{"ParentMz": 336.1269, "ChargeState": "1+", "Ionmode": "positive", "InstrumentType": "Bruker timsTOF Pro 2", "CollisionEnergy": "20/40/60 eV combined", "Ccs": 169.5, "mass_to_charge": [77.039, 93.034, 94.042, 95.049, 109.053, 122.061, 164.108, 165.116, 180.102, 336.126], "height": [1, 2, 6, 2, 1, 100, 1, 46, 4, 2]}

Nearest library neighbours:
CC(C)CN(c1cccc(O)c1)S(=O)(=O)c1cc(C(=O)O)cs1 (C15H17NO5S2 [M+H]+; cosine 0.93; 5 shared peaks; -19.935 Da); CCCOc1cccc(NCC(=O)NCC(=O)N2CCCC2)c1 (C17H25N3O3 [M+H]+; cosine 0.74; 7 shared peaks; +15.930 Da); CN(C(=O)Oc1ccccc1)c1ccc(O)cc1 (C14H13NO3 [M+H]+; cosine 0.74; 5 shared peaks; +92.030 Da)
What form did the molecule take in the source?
[M+H]+
Candidate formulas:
C17H21NO4S (+1.5 ppm), C9H21Cl2F2N7 (-2.2 ppm), C13H20F2N3O3P (-4.2 ppm), C11H22N5O3PS (+4.6 ppm), C14H23Cl2N3O2 (+8.6 ppm); 59 CHNOPSFCl formulas within 10 ppm
Formula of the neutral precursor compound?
C17H21NO4S
Formula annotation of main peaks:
165.116 C10H15NO+, 122.061 C7H8NO+, 94.042 C6H6O+
In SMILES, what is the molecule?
c1ccc(N(CC(C)C)S(=O)(=O)c2ccccc2OC)cc1O
